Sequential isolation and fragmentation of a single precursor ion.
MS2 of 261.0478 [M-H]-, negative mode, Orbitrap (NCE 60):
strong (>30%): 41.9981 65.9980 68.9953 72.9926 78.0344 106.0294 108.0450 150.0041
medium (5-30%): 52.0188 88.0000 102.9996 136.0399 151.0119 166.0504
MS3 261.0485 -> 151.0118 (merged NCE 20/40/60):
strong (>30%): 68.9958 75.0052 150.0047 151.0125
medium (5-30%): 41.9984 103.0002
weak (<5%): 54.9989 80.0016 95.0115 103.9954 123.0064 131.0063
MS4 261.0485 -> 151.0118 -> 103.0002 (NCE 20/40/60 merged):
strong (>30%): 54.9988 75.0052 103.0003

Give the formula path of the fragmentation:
C10H8F3N2O3- -(C3H7FO3)-> C7HF2N2-
Formula: C10H9F3N2O3
Smiles: O=C(Nc1cc(C(F)(F)F)no1)C1C2COCC21
